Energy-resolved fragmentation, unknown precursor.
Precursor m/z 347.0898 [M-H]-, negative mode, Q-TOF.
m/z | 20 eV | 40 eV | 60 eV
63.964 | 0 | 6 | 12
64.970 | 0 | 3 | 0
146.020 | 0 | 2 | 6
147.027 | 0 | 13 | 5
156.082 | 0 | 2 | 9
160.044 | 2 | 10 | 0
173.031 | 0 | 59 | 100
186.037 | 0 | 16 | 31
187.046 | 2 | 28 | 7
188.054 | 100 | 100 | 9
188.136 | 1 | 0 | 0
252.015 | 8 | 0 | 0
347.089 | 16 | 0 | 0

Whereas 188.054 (C11H10NS-) is the most intense fragment under gentle conditions, 173.031 (C10H7NS-) prevails under harsh ones.
fragments: 188.054 C11H10NS-, 187.046 C11H9NS-, 186.037 C11H8NS-, 173.031 C10H7NS-, 63.964 O2S-
formula: C17H20N2O2S2
smiles: Cc1nc(-c2ccccc2)sc1CS(=O)(=O)CCC(C)(C)C#N
